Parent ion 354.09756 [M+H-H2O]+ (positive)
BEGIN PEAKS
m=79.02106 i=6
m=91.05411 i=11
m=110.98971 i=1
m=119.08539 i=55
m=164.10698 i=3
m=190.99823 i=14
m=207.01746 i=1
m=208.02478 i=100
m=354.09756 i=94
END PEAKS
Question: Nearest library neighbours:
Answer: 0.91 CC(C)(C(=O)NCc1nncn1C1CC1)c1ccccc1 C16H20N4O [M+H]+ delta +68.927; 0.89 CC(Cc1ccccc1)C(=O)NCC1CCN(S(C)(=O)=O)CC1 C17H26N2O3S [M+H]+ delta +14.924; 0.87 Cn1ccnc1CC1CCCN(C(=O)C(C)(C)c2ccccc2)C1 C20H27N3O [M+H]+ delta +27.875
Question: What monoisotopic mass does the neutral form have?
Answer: 371.1014
Question: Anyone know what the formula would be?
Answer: C20H21NO2S2
Question: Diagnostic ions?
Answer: 91.05411 = benzyl/tropylium
Question: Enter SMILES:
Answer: CCC(C(=O)NCc1ccc(C(O)c2ccsc2)s1)c1ccccc1
Question: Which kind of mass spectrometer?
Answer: Orbitrap ID-X
Question: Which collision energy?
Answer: NCE 20%
